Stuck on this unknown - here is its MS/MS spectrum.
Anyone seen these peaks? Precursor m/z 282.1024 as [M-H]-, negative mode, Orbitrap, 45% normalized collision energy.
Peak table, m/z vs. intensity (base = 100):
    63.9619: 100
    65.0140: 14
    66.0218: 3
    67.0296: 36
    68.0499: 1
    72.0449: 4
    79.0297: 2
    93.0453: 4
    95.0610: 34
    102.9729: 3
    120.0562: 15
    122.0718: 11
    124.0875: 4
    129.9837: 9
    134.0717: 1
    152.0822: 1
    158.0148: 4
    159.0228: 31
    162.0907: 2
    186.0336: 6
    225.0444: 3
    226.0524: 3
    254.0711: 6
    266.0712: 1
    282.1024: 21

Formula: C11H17N5O2S
Smiles: CCn1cc(S(=O)(=O)Nc2c(C)c(C)nn2C)cn1
